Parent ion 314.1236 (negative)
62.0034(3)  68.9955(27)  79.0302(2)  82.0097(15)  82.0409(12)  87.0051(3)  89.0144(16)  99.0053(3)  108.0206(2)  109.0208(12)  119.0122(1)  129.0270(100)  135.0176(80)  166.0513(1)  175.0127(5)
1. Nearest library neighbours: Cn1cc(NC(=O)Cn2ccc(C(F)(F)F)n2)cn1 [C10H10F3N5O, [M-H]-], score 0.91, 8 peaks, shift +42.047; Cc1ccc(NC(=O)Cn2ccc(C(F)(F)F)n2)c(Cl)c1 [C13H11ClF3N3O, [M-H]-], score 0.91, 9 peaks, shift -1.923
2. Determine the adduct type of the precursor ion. [M-H]-
3. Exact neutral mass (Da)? 315.1307
4. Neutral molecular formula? C13H16F3N5O
5. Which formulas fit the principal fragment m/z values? 175.0127 C6H2F3N2O-; 135.0176 C4H2F3N2-; 129.0270 C5H3F2N2-; 109.0208 C5H2FN2-; 89.0144 C5HN2-; 82.0409 C3H4N3-; 68.9955 CF3-
6. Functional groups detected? amide; pyrazole; trifluoromethyl
7. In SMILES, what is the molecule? CCCCn1nccc1NC(=O)Cn1ccc(C(F)(F)F)n1
8. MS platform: Orbitrap ID-X
9. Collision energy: NCE 60%
